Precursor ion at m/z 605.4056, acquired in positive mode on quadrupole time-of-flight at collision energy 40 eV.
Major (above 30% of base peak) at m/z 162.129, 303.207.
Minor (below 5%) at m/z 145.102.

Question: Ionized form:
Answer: [2M+H]+
Question: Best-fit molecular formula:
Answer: C18H26N2O2
Question: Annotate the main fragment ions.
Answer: 303.207 C18H27N2O2+, 162.129 C11H16N+
Question: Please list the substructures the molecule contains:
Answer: alcohol; urea; benzene ring
Question: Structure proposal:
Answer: Cc1ccccc1C1(CNC(=O)NC2CCC(O)CC2)CC1
